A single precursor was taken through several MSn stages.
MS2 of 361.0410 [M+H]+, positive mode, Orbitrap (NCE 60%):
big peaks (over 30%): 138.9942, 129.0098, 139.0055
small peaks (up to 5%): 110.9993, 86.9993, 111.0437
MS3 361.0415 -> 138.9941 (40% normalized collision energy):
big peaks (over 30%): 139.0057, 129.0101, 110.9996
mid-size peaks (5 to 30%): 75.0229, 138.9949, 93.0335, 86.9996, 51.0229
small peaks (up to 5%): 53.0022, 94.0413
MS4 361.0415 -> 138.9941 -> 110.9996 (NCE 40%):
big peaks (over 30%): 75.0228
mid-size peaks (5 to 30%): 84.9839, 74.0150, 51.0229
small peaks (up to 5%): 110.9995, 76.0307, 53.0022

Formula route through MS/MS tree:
C17H14ClN2O3S+ -(C10H10N2O2S)-> C7H4ClO+ -(CO)-> C6H4Cl+
1. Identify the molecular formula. C17H13ClN2O3S
2. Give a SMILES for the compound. CSc1nc2cc3c(cc2n1C(=O)c1cccc(Cl)c1)OCCO3
